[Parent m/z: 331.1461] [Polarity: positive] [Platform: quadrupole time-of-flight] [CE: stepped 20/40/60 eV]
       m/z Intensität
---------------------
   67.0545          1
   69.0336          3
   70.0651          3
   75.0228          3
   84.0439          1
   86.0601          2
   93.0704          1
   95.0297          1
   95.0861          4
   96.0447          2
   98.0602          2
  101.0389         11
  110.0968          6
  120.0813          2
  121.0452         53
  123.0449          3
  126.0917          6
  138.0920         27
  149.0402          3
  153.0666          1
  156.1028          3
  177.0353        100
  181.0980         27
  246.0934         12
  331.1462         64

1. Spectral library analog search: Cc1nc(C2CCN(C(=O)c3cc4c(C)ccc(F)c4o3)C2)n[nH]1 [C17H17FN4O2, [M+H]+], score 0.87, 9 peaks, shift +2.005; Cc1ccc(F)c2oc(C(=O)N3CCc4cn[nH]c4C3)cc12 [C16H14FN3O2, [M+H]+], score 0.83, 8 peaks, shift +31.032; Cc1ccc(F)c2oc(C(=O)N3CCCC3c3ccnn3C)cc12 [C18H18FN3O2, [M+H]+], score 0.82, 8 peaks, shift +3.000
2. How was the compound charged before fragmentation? [M+H]+
3. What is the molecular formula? C18H19FN2O3
4. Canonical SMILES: c12oc(C(=O)N3CCC(N4CCCC4=O)C3)cc1c(C)ccc2F
